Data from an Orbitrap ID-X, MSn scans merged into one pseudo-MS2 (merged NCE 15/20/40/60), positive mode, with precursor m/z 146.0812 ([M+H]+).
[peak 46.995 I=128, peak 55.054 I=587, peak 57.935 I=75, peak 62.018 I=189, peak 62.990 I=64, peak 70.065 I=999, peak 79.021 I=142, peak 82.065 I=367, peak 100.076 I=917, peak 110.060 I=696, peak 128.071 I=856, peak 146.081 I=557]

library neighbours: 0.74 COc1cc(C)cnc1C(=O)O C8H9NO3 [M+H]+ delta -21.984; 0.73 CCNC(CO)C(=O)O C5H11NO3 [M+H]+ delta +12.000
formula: C6H11NO3
smiles: O=C(O)C1CCCCN1O
name: 1-hydroxypiperidine-2-carboxylic acid
